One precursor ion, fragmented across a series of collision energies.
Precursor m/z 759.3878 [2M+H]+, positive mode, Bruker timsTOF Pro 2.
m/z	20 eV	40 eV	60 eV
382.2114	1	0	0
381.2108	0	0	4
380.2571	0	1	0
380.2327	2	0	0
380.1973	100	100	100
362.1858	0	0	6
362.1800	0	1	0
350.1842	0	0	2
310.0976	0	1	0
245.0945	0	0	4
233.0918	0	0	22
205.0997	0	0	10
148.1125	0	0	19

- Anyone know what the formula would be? C22H25N3O3
- Which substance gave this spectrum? 5-oxo-N-{5H,7H,8H-pyrano[4,3-b]pyridin-3-yl}-1-(2,4,6-trimethylphenyl)pyrrolidine-3-carboxamide
- Any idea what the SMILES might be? Cc1cc(C)c(N2CC(C(=O)Nc3cnc4c(c3)COCC4)CC2=O)c(C)c1
